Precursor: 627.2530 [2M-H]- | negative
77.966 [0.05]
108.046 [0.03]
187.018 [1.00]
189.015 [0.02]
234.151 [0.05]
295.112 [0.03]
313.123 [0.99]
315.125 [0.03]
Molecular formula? C14H22N2O4S
Product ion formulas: 234.151 C14H20NO2-, 187.018 C6H7N2O3S-, 77.966 NO2S-
Tentative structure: CCCC(CCC)C(=O)Nc1cc(S(N)(=O)=O)ccc1O
MS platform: Bruker timsTOF Pro 2
Energy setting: 60 eV
CCS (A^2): 240.1
